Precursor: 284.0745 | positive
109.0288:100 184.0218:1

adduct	[M+H]+
neutral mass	283.0667
formula	C16H13NO2S
fragments	109.0288 C6H5O2+
smiles	Cc1occc1C(=O)Nc1ccccc1-c1cccs1
instrument	Bruker timsTOF Pro 2
collision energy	40 eV
ccs	158.8
